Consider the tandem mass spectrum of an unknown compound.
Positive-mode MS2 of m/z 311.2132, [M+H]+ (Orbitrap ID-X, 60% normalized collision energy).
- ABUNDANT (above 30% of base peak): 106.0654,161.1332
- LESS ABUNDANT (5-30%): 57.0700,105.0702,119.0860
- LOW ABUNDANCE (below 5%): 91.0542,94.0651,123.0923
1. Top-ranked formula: C20H26N2O
2. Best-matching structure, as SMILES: CC(C)Cc1ccc(C(C)C(=O)NCCc2ccccn2)cc1
